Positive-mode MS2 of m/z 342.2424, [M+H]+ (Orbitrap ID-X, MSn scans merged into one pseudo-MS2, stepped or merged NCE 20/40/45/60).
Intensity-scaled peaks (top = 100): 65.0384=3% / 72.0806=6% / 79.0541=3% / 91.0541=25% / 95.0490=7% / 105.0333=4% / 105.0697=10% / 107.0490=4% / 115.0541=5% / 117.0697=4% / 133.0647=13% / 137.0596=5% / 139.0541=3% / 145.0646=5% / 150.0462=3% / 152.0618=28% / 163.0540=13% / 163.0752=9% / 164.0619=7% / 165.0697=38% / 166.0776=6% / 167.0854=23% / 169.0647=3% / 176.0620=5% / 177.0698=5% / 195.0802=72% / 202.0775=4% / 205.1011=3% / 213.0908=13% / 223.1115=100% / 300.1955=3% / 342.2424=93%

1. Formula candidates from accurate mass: C22H31NO2 (-1.0 ppm), C14H33ClFN5O (-1.9 ppm), C17H31F4NO (+2.8 ppm), C15H31N7S (-3.1 ppm); 10 CHNOPSFCl formulas within 5 ppm
2. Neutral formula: C22H31NO2
3. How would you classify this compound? Diphenylmethanes
4. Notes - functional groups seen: phenol, alcohol, tertiary amine, benzene ring
5. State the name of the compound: Desfesoterodine
6. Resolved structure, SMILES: c1ccccc1C(CCN(C(C)C)C(C)C)c1cc(CO)ccc1O
